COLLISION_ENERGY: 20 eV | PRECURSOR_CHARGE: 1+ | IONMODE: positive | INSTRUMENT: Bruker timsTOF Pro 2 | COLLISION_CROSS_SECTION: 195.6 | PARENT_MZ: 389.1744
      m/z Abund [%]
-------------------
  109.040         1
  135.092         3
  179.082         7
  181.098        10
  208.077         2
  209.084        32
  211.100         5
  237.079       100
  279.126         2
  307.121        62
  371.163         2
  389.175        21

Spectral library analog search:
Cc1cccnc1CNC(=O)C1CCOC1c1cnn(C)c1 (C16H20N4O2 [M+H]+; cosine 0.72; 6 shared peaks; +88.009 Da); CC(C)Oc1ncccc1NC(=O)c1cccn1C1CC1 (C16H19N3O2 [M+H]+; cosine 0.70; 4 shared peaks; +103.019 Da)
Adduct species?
[M+H]+
Candidate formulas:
C20H25ClN4O2 (+1.3 ppm), C18H30ClN2O3P (-2.9 ppm), C18H26F6S (+3.0 ppm), C13H27F3N6S2 (-5.0 ppm), C16H21ClN10 (+8.3 ppm); 106 CHNOPSFCl formulas within 10 ppm
Anyone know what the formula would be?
C20H25ClN4O2
Degree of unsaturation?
10
Please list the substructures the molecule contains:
amide, aniline nitrogen, benzene ring, piperazine, pyrazole, aryl chloride
Candidate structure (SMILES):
Cc1ccc(Cl)cc1N1CCN(C(=O)C2CCOC2c2cnn(C)c2)CC1
Compound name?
1-(5-chloro-2-methylphenyl)-4-[(2S,3S)-2-(1-methyl-1H-pyrazol-4-yl)oxolane-3-carbonyl]piperazine
